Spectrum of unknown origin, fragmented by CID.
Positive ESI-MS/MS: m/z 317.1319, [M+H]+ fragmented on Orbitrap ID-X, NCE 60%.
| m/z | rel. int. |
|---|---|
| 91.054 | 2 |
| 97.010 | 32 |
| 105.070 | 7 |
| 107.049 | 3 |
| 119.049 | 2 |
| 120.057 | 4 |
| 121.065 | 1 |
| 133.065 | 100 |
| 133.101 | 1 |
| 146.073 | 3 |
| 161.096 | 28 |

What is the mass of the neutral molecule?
316.1245
Which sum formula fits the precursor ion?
C17H21N2O2S+
Fragment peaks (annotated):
161.096 C11H13O+, 133.065 C9H9O+, 120.057 C8H8O+, 105.070 C8H9+, 97.010 C5H5S+
Which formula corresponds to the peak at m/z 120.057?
C8H8O+
Q: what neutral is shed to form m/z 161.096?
C6H8N2OS
Signature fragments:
107.049 = hydroxybenzyl, 91.054 = benzyl/tropylium
Elemental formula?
C17H20N2O2S
What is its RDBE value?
9
Annotated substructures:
urea; benzene ring; thiophene
Structure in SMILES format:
CC(Cc1ccc2c(c1)CCO2)NC(=O)NCc1cccs1
